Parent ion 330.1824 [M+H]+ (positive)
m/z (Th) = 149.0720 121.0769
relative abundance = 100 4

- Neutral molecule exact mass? 329.1739
- Top-ranked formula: C18H23N3O3
- What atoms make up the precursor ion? C18H24N3O3+
- Major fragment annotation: 149.0720 C8H9N2O+, 121.0769 C7H9N2+
- Proposed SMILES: CCc1ccc(C2COCCN2C(=O)Nc2ccc(C)nc2C)o1
- Instrument: Bruker timsTOF Pro 2
- Which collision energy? 40 eV
- CCS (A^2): 182.2
